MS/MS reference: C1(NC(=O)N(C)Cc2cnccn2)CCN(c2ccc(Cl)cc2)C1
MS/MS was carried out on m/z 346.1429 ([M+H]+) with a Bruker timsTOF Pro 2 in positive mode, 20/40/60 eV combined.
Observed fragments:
m/z          Intensity    Ion
81.0457      197          C4H5N2+
93.0453      237          C5H5N2+
95.0609      41           C5H7N2+
111.0002     82           C6H4Cl+
117.0580     39           C8H7N+
124.0876     1000         C6H10N3+
130.0657     23           C9H8N+
138.0112     148          C7H5ClN+
143.0737     27           C10H9N+
150.0669     39           C7H8N3O+
178.0428     98           C10H9ClN+
180.0582     376          C10H11ClN+
195.0327     68           C9H8ClN2O+
223.0639     825          C11H12ClN2O+
346.1435     184          C17H21ClN5O+
